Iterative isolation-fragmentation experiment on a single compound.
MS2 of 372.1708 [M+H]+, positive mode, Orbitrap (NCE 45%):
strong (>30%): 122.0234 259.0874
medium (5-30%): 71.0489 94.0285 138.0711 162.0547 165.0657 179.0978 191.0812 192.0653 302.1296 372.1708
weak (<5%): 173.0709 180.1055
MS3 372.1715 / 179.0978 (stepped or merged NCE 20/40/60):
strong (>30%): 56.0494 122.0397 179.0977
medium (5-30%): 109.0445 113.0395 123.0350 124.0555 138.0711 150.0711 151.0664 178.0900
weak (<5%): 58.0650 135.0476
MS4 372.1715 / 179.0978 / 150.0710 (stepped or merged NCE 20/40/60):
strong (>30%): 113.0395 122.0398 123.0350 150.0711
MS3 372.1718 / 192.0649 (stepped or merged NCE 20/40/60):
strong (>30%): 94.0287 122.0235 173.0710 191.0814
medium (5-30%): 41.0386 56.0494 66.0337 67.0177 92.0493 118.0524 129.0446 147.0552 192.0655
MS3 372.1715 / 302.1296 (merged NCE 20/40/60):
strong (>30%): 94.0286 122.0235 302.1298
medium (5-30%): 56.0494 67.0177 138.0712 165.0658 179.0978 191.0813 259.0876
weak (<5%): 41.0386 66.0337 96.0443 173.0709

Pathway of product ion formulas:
C20H23FN3O3+, minus C10H11NO3 gives C10H12FN2+, minus CH3N gives C9H9FN+
C20H23FN3O3+, minus C10H13FN2 gives C10H10NO3+
C20H23FN3O3+, minus C4H6O gives C16H17FN3O2+
formula: C20H22FN3O3
smiles: O=C(c1ccnc(OC2CCOC2)c1)N1CCN(c2ccc(F)cc2)CC1
